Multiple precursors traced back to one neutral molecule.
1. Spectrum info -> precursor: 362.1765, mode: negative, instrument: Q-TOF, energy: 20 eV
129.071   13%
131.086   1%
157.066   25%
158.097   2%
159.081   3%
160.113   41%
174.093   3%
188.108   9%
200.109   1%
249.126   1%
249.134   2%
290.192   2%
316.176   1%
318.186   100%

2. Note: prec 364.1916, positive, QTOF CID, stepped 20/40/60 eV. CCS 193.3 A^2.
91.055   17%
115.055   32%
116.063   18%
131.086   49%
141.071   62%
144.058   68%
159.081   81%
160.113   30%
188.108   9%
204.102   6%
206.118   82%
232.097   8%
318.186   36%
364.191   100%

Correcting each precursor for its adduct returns 363.1838 from 362.1765 as [M-H]-, 363.1843 from 364.1916 as [M+H]+.
FORMULA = C23H25NO3
FRAGMENTS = from the [M-H]- precursor, 318.186 C22H24NO-; 188.108 C12H14NO-; 160.113 C11H14N-; 157.066 C11H9O-; 129.071 C10H9-
SMILES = Cc1ccccc1C1CC1C(=O)N1CCC(C(=O)O)(c2ccccc2)CC1
